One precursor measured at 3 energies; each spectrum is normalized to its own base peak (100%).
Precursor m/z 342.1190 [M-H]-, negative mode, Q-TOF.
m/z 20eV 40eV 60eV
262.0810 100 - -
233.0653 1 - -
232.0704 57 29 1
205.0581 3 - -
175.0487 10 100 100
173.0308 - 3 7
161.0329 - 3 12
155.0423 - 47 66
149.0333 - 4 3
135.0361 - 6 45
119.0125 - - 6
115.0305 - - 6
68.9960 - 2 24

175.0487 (C7H6F3N2-) becomes the base peak at high energy, while 262.0810 (C10H11F3N3O2-) holds that role at low energy.
Which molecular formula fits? C14H16F3N5O2. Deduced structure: CN(Cc1c[nH]cn1)C(=O)Cn1nc(C(F)(F)F)c2c1CCOC2.
